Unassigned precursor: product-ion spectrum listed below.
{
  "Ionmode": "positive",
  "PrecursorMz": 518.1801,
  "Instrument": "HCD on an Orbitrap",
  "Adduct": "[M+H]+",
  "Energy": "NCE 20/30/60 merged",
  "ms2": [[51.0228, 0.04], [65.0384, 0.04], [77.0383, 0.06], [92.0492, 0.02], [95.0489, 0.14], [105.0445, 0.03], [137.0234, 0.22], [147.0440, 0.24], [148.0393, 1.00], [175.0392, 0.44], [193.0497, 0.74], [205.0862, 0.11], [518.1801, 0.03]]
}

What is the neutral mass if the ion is [M+H]+? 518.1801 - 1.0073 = 517.1728 Da.
My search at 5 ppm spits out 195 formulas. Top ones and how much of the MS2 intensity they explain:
C24H28ClN5O6 0.0 ppm, 100%
C23H28N5O7P +0.4 ppm, 100%
C29H27NO8 -1.6 ppm, 99%
Fragment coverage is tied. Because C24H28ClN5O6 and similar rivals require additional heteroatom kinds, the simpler C29H27NO8 is chosen (-1.6 ppm; RDBE 17).
Interpretation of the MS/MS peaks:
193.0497 C10H9O4+, loss of C19H19NO4
175.0392 C10H7O3+, loss of C19H21NO5
148.0393 C8H6NO2+, loss of C21H22O6
147.0440 C9H7O2+, loss of C20H21NO6
137.0234 C7H5O3+, loss of C22H23NO5
So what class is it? Benzenoids > Benzene and substituted derivatives > Benzophenones
Structure: O=C(O)CCc1cc(C(=O)c2ccc(OC3CCCC3)cc2O)ccc1OCc1ccc2c(=O)[nH]oc2c1 (C29H27NO8).
